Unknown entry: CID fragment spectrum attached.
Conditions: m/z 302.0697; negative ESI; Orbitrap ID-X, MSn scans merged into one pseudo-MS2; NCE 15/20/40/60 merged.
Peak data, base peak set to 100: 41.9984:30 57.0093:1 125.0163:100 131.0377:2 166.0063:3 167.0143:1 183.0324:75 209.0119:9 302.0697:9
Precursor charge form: [M-H]-. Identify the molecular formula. C15H14ClN3O2. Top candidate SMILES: O=C(Cc1ccccc1Cl)NNC(=O)Nc1ccccc1.
